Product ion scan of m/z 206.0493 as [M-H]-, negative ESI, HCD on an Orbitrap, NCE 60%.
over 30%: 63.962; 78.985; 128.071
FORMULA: C7H13NO4S
GROUPS: carboxylic acid, sulfonamide, piperidine
NAME: 1-(methylsulfonyl)piperidine-2-carboxylic acid
SMILES: CS(=O)(=O)N1CCCCC1C(=O)O
